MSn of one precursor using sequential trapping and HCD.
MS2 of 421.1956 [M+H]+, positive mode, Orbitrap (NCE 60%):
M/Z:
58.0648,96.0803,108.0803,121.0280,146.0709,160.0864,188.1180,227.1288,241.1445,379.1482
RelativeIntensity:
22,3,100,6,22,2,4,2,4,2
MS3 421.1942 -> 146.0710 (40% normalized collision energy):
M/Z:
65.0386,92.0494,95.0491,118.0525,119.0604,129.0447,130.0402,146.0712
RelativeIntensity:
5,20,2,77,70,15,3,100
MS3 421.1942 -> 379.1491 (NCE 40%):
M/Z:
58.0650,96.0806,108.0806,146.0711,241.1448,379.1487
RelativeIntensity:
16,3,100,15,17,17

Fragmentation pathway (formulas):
C20H24F3N6O+ -(C12H16F3N3O)-> C8H8N3+
C20H24F3N6O+ -(C3H6)-> C17H18F3N6O+
FORMULA	C20H23F3N6O
SMILES	CC(C)n1c(N2CC3CN(Cc4nnc(C(F)(F)F)o4)CC3C2)nc2ccccc21
